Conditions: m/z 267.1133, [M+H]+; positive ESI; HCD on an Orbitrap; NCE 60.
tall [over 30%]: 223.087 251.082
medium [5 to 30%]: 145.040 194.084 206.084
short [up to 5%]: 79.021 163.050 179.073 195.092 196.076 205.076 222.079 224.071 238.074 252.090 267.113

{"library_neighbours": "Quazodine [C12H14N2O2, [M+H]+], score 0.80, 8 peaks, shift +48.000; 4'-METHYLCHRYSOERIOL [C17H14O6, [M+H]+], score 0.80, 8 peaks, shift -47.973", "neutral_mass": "266.1055", "candidate_formulas": "C9H14N8S (-0.7 ppm), C8H16ClFN6O (+0.8 ppm), C16H14N2O2 (+1.9 ppm), C8H15F5N2O2 (+2.5 ppm), C13H18ClF3 (+4.2 ppm); 11 CHNOPSFCl formulas within 5 ppm", "formula": "C16H14N2O2", "class": "Benzodiazines", "groups": "methoxy; benzene ring", "smiles": "O(C)c1cc2ncc(-c3ccccc3)nc2cc1OC"}
